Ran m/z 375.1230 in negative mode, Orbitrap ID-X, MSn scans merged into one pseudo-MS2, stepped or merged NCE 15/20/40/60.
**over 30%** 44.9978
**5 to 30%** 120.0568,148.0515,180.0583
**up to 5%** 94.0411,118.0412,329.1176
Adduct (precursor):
[M+HCOO]-
Formula:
C17H19ClN4O
Best-matching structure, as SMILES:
CC1(C)CN(C(=O)C2CCc3nncn3C2)c2cccc(Cl)c21
